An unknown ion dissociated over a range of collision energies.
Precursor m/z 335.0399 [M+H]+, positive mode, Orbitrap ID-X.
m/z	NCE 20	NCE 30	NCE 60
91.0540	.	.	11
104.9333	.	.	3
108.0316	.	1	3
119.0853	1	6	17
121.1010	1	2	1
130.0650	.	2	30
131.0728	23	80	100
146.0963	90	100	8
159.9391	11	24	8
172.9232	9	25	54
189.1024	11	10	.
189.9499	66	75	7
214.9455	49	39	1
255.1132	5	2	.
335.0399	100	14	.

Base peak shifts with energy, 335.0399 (C15H16BrN2O2+) first, then 131.0728 (C9H9N+) at the top of the ramp.
Question: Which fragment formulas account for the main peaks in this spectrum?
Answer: 214.9455 C6H4BrN2O2+; 189.9499 C5H5BrNO2+; 189.1024 C11H13N2O+; 172.9232 C5H2BrO2+; 159.9391 C4H3BrNO+; 146.0963 C10H12N+; 131.0728 C9H9N+; 130.0650 C9H8N+
Question: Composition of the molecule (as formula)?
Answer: C15H15BrN2O2
Question: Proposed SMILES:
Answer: Cc1cc(C)c(C=NNC(=O)c2ccc(Br)o2)c(C)c1
